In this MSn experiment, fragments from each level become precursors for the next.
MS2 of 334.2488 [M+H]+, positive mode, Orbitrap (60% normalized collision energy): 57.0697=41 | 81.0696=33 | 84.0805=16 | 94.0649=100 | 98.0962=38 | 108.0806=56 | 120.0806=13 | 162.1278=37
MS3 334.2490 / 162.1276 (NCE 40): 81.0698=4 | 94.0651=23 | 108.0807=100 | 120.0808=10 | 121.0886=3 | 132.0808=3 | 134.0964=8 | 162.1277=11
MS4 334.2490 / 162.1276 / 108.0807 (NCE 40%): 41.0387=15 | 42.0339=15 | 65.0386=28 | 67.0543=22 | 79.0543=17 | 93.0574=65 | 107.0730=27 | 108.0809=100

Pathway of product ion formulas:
C19H32N3O2+, minus C8H16N2O2 gives C11H16N+, minus C4H6 gives C7H10N+
formula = C19H31N3O2
smiles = Cn1cccc1C1CCCCCN1C(=O)CNC(=O)CC(C)(C)C
